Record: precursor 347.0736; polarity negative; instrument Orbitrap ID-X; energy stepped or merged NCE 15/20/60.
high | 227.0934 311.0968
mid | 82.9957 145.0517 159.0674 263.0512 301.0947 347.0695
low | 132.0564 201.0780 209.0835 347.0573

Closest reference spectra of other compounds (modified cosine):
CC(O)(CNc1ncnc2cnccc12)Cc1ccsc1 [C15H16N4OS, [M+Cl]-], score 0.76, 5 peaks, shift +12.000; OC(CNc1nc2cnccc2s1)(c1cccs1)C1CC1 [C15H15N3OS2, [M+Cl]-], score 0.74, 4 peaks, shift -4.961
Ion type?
[M+Cl]-
Possible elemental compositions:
C16H16N4OS (-0.9 ppm), C13H14F2N4O3 (+2.6 ppm), C11H20O10 (-4.6 ppm), C7H16F4N4O5 (-4.8 ppm); 25 CHNOPSFCl formulas within 5 ppm
Which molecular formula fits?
C16H16N4OS
The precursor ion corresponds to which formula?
C16H16ClN4OS-
Can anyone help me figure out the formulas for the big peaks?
311.0968 C16H15N4OS-, 227.0934 C12H11N4O-, 159.0674 C8H7N4-, 145.0517 C7H5N4-, 82.9957 C4H3S-
What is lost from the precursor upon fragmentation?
ClH (hydrogen chloride) to 311.0968
2D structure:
OC(CNc1ncnc2ncccc12)(c1cccs1)C1CC1
